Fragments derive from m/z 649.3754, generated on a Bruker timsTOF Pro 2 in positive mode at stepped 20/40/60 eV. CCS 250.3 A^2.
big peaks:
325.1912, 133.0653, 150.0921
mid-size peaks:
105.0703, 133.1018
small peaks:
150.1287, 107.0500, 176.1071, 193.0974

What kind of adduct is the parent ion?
[2M+H]+
Anyone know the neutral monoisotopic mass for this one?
324.1838
Which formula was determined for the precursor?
C40H49N4O4+
Annotated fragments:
325.1912 C20H25N2O2+; 150.1287 C10H16N+; 150.0921 C9H12NO+; 133.1018 C10H13+; 133.0653 C9H9O+; 105.0703 C8H9+
Molecular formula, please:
C20H24N2O2
Calc. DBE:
10
Groups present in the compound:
urea, benzene ring
Top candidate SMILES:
c12ccccc1C(CNC(=O)NC(C)Cc1ccccc1C)CO2
